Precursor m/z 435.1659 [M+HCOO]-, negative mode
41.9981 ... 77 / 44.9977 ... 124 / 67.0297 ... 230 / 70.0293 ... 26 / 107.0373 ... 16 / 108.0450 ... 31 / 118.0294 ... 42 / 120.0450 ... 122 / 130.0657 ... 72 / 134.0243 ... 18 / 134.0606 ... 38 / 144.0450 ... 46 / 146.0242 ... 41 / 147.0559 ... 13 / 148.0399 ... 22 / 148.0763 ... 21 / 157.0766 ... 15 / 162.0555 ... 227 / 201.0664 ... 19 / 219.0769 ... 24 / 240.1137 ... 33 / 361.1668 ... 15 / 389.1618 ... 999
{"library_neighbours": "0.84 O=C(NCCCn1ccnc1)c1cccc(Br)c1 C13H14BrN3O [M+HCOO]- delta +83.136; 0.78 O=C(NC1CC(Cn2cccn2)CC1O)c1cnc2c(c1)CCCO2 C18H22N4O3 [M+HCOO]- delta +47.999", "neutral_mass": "390.1692", "formula": "C22H22N4O3", "fragments": "389.1618 C22H21N4O3-; 162.0555 C9H8NO2-; 120.0450 C7H6NO-; 67.0297 C3H3N2-; 41.9981 CNO-", "neutral_losses": "CH2O2 (formic acid from the adduct) to 389.1618", "diagnostic_ions": "41.9981 = cyanate", "groups": "amide, lactam, benzene ring, imidazole", "smiles": "CC1Oc2ccccc2N(CC(=O)NCc2ccccc2Cn2ccnc2)C1=O", "instrument": "Orbitrap ID-X", "collision_energy": "merged NCE 15/20/60"}
